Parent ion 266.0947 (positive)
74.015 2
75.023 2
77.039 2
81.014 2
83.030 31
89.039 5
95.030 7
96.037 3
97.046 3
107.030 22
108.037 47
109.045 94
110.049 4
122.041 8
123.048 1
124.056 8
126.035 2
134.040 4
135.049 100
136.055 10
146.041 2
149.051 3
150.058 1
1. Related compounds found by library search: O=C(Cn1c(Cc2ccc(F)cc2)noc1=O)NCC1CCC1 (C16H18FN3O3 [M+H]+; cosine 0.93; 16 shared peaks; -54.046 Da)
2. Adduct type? [M+H]+
3. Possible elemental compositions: C14H16ClNO2 (+1.8 ppm), C12H15N3O2S (-4.1 ppm), C12H12FN3O3 (+4.4 ppm), C7H12F5N3O2 (+9.3 ppm); 23 CHNOPSFCl formulas within 10 ppm
4. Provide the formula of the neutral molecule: C12H12FN3O3
5. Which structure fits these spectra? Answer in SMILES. CNC(=O)Cn1c(Cc2ccc(F)cc2)noc1=O
6. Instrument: Bruker timsTOF Pro 2
7. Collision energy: 60 eV
